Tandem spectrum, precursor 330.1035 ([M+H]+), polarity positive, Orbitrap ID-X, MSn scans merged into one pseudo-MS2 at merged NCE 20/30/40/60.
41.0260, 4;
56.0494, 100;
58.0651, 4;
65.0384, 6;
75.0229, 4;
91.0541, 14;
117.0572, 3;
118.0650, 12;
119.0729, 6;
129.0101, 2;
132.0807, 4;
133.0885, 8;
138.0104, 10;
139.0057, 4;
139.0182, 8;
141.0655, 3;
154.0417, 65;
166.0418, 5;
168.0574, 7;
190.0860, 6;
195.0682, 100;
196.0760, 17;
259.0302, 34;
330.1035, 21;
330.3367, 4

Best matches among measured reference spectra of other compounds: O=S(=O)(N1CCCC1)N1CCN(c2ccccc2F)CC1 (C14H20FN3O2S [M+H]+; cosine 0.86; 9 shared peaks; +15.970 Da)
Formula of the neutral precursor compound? C14H20ClN3O2S
Notes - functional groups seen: aniline nitrogen, sulfonamide, benzene ring, piperazine, pyrrolidine, aryl chloride
Compound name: 1-(4-chlorophenyl)-4-(1-pyrrolidinylsulfonyl)piperazine
Enter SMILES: C1CN(c2ccc(Cl)cc2)CCN1S(=O)(=O)N1CCCC1
